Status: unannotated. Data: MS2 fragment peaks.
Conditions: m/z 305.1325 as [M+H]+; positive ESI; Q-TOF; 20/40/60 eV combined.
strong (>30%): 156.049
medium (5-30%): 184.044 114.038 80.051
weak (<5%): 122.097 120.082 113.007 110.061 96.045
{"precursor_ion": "C16H21N2O2S+", "formula": "C16H20N2O2S", "rdbe": "8", "groups": "amide; thioether; benzene ring", "smiles": "c1ccc(N(CC)C(=O)C(C)SCc2cc(C)on2)cc1"}
